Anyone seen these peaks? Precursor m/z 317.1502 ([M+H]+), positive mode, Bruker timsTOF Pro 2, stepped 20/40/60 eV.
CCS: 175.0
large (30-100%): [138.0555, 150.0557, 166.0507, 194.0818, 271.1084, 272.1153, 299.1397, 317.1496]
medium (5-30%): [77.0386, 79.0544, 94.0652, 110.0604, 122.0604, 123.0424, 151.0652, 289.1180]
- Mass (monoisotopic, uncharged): 316.1423
- Any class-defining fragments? 77.0386 = phenyl
- From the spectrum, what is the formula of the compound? C17H20N2O4
- Degree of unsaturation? 9
- Best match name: N-(2-ethoxy-5-methoxyphenyl)-4,5,6,7-tetrahydro-1,2-benzoxazole-3-carboxamide
- Putative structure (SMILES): CCOc1ccc(OC)cc1NC(=O)c1noc2c1CCCC2
